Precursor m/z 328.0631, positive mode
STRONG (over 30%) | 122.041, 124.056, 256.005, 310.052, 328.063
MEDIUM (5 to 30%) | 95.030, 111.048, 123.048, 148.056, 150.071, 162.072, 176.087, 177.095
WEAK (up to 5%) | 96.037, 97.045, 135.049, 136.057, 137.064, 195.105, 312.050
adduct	[M+H]+
formula	C12H13F4NO3S
smiles	O=S(=O)(c1cc(F)ccc1N1CCC(O)CC1)C(F)(F)F
instrument	Bruker timsTOF Pro 2
collision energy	stepped 20/40/60 eV
ccs	157.3
